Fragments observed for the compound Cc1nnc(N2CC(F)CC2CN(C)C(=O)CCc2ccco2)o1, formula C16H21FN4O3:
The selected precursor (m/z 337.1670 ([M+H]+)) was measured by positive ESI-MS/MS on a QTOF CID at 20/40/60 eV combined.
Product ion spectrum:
(179.0827 1.000)
(215.1316 0.700) = C9H16FN4O+
(337.1680 0.695) = C16H22FN4O3+
(159.0938 0.520) = C7H12FN2O+
(173.1207 0.413) = C7H14FN4+
(81.0345 0.389)
(197.1210 0.200) = C9H14FN4+
(96.0816 0.196) = C6H10N+
(150.0801 0.134)
(156.0941 0.131) = C7H11FN3+
(102.0725 0.129) = C5H9FN+
(184.0889 0.125) = C8H11FN3O+
(95.0500 0.118)
(83.0248 0.100)
(184.1095 0.095)
CCS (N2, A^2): 173.7
